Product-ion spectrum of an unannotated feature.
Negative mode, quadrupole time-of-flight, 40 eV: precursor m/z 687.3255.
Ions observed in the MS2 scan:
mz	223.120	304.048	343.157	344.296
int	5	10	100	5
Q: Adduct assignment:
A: [2M-H]-
Q: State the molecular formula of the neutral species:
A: C15H22F2N4O3
Q: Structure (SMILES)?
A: C1CN(C(=O)CCC(C)(F)F)CCC1c1n[nH]c(C(=O)OCC)n1
